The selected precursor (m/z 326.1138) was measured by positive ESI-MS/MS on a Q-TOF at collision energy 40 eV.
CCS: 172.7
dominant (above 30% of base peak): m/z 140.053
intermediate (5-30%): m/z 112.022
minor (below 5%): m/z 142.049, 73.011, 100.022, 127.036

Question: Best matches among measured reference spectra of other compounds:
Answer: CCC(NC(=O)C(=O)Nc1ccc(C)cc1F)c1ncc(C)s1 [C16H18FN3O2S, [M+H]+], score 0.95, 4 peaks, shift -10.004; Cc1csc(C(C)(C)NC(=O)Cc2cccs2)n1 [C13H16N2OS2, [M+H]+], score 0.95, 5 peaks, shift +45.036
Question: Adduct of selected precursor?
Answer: [M+H]+
Question: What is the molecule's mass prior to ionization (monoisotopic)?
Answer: 325.1060
Question: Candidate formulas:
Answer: C15H17F2N3OS (+1.5 ppm), C17H15F4NO (-7.5 ppm), C15H14F3N3O2 (+8.3 ppm); 57 CHNOPSFCl formulas within 10 ppm
Question: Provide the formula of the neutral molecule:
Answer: C15H17F2N3OS
Question: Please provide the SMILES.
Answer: c1(C(CC)NC(=O)NCc2cc(F)cc(F)c2)nc(C)cs1
Question: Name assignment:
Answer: 1-[(3,5-difluorophenyl)methyl]-3-[1-(4-methyl-1,3-thiazol-2-yl)propyl]urea
